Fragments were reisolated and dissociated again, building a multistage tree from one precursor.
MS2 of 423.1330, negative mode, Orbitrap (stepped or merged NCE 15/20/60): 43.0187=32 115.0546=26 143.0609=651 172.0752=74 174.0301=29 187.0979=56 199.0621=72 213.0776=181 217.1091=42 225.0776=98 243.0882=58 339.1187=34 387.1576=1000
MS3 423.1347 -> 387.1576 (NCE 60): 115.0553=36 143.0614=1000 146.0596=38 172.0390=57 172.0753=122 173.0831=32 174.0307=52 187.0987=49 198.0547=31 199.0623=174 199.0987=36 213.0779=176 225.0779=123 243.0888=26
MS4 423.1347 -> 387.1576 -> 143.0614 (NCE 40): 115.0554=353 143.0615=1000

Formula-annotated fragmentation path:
C21H20ClN6O2- -(ClH)-> C21H19N6O2- -(C12H12N4O2)-> C9H7N2-
1. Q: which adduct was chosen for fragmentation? [M+Cl]-
2. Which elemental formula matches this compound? C21H20N6O2
3. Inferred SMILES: O=C(Nc1ccc2nc(N3CCOCC3)[nH]c2c1)c1cn[nH]c1-c1ccccc1
4. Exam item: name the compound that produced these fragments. N-[2-(morpholin-4-yl)-1H-1,3-benzodiazol-5-yl]-3-phenyl-1H-pyrazole-4-carboxamide
